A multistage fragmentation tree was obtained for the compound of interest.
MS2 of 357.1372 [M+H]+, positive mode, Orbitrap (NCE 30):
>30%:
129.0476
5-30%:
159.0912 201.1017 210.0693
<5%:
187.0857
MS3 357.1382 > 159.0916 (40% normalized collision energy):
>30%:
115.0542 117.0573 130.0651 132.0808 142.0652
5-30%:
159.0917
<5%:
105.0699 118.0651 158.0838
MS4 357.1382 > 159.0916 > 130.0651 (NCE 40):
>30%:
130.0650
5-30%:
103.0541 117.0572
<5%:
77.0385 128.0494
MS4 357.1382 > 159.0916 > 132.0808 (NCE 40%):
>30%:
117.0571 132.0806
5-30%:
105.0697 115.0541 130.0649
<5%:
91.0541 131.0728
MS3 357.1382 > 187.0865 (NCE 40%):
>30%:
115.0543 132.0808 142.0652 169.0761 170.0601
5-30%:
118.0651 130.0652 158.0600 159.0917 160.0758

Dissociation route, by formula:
C18H21N4O2S+ -(C8H10N2O2S)-> C10H11N2+ -(CH3N)-> C9H8N+
C18H21N4O2S+ -(C8H10N2O2S)-> C10H11N2+ -(CHN)-> C9H10N+
C18H21N4O2S+ -(C7H10N2OS)-> C11H11N2O+
Formula: C18H20N4O2S
Smiles: CC(=O)NC(Cc1c[nH]c2ccccc12)C(=O)Nc1nc(C)c(C)s1
